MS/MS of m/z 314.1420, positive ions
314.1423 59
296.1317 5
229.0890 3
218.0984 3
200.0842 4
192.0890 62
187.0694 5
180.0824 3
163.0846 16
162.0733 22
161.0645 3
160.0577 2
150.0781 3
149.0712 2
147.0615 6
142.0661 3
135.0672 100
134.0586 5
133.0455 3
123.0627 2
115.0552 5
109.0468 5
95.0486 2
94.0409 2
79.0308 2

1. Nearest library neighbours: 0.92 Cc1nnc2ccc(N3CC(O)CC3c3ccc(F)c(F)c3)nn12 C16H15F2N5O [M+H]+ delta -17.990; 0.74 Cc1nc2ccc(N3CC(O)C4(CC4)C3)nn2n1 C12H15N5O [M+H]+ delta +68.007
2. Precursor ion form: [M+H]+
3. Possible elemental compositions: C10H24ClN5O2S (+2.6 ppm), C16H16FN5O (+2.7 ppm), C15H20FNO5 (+6.9 ppm); 32 CHNOPSFCl formulas within 10 ppm
4. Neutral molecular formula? C16H16FN5O
5. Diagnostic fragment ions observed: 109.0468 = fluorobenzyl
6. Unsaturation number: 11
7. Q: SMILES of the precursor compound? n1nc(C)n2nc(N3CC(O)CC3c3cccc(F)c3)ccc12
8. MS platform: Bruker timsTOF Pro 2
9. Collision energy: 40 eV
10. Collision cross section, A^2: 174.0
